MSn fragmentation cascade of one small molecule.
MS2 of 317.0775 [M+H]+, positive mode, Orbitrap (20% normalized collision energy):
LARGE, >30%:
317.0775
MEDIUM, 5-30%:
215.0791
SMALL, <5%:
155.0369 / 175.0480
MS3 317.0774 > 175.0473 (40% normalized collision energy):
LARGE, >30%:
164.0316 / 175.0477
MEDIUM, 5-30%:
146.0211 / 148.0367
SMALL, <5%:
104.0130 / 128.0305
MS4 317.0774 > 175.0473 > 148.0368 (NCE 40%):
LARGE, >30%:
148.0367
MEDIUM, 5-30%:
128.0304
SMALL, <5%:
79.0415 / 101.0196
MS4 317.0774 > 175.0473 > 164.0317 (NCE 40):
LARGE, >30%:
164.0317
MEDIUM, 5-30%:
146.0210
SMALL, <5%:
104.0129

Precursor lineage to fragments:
C13H13ClF3N4+ -(C6H7ClN2)-> C7H6F3N2+ -(CHN)-> C6H5F3N+
Question: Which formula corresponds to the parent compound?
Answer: C13H12ClF3N4
Question: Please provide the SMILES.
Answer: Clc1cnn(CC2CN(c3ccc(C(F)(F)F)cn3)C2)c1
